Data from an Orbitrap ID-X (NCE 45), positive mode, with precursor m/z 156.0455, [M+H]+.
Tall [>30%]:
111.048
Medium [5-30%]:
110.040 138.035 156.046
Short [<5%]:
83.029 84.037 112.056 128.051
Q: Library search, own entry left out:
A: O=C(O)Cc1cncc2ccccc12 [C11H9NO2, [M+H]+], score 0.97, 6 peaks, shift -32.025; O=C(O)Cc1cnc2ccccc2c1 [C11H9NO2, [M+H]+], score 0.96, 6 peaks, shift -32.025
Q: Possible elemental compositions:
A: C7H6FNO2 (-0.2 ppm)
Q: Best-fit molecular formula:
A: C7H6FNO2
Q: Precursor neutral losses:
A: H2O (water) to 138.035, CH2O2 (formic acid (or H2O + CO)) to 110.040
Q: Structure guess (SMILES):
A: O=C(O)Cc1cncc(F)c1
